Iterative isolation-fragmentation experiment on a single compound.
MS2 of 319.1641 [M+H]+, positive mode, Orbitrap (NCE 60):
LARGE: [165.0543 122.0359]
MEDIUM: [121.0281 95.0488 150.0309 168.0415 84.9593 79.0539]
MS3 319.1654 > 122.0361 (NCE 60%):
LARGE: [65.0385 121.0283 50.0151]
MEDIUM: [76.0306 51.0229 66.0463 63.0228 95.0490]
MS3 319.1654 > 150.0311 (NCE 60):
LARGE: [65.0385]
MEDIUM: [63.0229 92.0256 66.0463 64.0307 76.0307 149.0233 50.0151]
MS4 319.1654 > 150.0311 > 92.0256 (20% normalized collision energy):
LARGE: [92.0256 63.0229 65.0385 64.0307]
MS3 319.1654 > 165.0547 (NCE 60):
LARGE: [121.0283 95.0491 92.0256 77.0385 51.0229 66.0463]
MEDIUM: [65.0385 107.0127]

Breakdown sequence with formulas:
C17H23N2O4+ -(C10H17N2O2)-> C7H6O2+
C17H23N2O4+ -(C9H17N2O)-> C8H6O3+ -(C2H2O2)-> C6H4O+
C17H23N2O4+ -(C8H14N2O)-> C9H9O3+
Formula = C17H22N2O4
Smiles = c1(C(=O)N2CCC3(CC2)CNC(=O)C3)cccc(OC)c1OC
